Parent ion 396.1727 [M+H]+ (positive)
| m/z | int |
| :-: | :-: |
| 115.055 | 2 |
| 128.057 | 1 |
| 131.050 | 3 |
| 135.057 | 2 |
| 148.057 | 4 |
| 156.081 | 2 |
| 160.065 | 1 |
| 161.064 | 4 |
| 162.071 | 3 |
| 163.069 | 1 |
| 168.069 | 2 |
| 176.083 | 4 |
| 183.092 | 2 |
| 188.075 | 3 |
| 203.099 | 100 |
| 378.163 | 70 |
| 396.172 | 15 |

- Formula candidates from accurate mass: C15H28ClFN5O2P (+0.3 ppm), C22H22FN3O3 (+2.3 ppm), C14H23F6N3O3 (+2.7 ppm), C14H26F5N3O2S (-2.9 ppm), C16H27ClFN3O5 (+7.8 ppm); 100 CHNOPSFCl formulas within 10 ppm
- Top-ranked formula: C22H22FN3O3
- MS2 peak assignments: 378.163 C22H21FN3O2+, 203.099 C12H12FN2+, 161.064 C10H8FN+, 148.057 C9H7FN+
- In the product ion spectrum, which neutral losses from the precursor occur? H2O (water) to 378.163
- What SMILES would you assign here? Cc1cnn(-c2ccc(C(C)NC(=O)CCc3ccc(C(=O)O)cc3)cc2F)c1
- What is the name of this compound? 4-[2-({1-[3-fluoro-4-(4-methyl-1H-pyrazol-1-yl)phenyl]ethyl}carbamoyl)ethyl]benzoic acid
- Instrument: Bruker timsTOF Pro 2
- Which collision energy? 20/40/60 eV combined
- CCS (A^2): 184.1
